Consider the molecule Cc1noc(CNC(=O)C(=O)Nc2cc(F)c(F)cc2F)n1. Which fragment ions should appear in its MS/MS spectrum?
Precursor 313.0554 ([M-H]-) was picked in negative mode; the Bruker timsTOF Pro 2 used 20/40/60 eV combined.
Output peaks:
313.056	9	C12H8F3N4O3-
293.050	4	C12H7F2N4O3-
154.010	14	C7H2F2NO-
153.028	3
146.023	100	C6H3F3N-
106.009	33	C6HFN-
97.004	3	C3HN2O2-
86.003	16
